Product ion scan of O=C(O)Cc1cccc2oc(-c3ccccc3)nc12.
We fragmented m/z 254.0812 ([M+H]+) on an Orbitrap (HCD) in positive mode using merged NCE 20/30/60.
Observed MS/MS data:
m/z:
152.062 153.070 180.081 208.076 254.081
RelativeIntensity:
0.03 0.15 0.52 1.00 0.09
ann:
- - [C13H10N+] [C14H10NO+] [C15H12NO3+]
